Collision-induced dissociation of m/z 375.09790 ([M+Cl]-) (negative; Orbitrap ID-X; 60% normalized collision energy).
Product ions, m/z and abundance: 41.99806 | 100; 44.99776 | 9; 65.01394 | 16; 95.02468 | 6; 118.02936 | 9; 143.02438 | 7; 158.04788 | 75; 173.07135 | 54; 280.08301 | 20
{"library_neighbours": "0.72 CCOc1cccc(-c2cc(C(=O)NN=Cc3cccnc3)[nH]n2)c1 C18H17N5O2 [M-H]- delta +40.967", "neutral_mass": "340.1284", "formula": "C16H16N6O3", "smiles": "COc1cccc(-c2cc(C(=O)Nc3cnn(CC(N)=O)c3)[nH]n2)c1"}
